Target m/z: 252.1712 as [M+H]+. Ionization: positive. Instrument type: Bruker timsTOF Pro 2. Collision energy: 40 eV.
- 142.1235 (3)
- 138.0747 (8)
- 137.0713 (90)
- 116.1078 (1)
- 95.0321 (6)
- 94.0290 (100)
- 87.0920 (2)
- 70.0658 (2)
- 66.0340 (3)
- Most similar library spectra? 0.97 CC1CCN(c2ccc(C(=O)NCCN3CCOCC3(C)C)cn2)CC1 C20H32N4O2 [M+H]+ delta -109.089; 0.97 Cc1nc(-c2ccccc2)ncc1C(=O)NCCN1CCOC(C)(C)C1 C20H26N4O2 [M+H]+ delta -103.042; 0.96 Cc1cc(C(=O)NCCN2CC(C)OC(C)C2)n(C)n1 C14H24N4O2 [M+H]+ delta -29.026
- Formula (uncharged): C13H21N3O2
- What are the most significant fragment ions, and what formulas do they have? 142.1235 C8H16NO+, 137.0713 C7H9N2O+, 94.0290 C5H4NO+
- What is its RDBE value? 5
- Which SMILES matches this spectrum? CC1(C)COCCN1CCNC(=O)c1ccc[nH]1
- Chemical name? N-[2-(3,3-dimethylmorpholin-4-yl)ethyl]-1H-pyrrole-2-carboxamide
